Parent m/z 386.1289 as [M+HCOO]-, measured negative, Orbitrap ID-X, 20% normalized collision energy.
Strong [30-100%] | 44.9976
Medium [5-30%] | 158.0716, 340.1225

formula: C17H19N5OS
groups: urea, pyridine, thiophene, pyrazole
smiles: Cc1cc(-c2cccnc2)nn1CCNC(=O)NCc1cccs1
